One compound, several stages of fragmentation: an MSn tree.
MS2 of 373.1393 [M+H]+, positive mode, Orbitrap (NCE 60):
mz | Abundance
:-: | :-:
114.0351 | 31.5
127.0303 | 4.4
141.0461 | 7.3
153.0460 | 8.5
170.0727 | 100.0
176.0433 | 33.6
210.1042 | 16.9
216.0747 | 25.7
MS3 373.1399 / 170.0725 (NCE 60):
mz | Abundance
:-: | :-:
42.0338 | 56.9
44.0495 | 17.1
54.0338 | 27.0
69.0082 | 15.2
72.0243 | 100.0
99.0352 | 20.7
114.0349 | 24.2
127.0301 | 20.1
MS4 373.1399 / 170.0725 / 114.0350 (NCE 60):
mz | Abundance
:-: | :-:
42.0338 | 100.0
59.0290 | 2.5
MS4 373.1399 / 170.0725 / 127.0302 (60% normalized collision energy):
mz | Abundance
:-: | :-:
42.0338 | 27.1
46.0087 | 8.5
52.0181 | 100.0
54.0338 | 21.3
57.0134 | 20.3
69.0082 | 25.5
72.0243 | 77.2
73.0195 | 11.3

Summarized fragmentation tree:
C15H17F4N6O+, minus C8H8F3N3 gives C7H9FN3O+, minus C2H4N2 gives C5H5FNO+
C15H17F4N6O+, minus C8H8F3N3 gives C7H9FN3O+, minus C2H5N gives C5H4FN2O+
State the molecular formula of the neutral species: C15H16F4N6O. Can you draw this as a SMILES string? Cc1nc(N(C)CC2CN(c3cc(C(F)(F)F)ncn3)C2)[nH]c(=O)c1F.
